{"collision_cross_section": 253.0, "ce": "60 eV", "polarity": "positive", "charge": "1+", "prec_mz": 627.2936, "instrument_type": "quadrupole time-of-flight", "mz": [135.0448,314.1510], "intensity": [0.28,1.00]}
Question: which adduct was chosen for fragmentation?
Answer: [2M+H]+
Question: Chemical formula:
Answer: C17H19N3O3
Question: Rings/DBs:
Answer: 10
Question: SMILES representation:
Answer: CN(Cc1ccc2c(c1)OCO2)C(=O)C1CCc2cncn2C1
